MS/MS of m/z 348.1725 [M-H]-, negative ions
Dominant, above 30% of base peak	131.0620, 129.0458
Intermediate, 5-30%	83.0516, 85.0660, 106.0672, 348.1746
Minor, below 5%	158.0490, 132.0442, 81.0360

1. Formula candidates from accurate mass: C12H25FN7O2P (+1.8 ppm), C21H23N3O2 (+2.1 ppm), C16H29FNO4P (-5.9 ppm); 39 CHNOPSFCl formulas within 10 ppm
2. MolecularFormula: C21H23N3O2
3. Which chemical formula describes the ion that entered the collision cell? C21H22N3O2-
4. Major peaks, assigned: 131.0620 C8H7N2-, 129.0458 C8H5N2-, 106.0672 C7H8N-, 85.0660 C5H9O-, 83.0516 C5H7O-
5. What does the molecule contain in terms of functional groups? amide, benzene ring, pyridine
6. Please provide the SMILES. O=C(Cc1c[nH]c2ncccc12)Nc1ccc(COC2CCCC2)cc1
7. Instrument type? Bruker timsTOF Pro 2
8. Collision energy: 40 eV
9. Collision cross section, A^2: 199.6
